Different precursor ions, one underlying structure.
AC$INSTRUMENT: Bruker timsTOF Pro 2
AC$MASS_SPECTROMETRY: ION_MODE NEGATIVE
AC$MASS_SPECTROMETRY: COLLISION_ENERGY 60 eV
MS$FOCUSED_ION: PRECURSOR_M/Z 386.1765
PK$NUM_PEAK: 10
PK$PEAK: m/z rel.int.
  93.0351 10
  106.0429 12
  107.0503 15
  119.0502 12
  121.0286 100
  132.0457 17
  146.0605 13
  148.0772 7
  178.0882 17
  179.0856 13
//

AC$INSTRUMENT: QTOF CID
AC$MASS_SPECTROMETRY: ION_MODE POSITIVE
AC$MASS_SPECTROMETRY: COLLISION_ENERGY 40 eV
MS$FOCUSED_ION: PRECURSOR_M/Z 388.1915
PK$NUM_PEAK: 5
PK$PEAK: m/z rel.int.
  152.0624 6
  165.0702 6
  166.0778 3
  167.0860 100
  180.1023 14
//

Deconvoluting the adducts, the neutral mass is 387.1838 from 386.1765 as [M-H]-, 387.1842 from 388.1915 as [M+H]+.
{"formula": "C25H25NO3", "fragments": "from the [M-H]- precursor, 179.0856 C14H11-, 178.0882 C10H12NO2-, 132.0457 C8H6NO-, 121.0286 C7H5O2-, 107.0503 C7H7O-", "smiles": "O=C(CC(c1ccccc1)c1ccccc1)N1CCOC(c2cccc(O)c2)C1"}
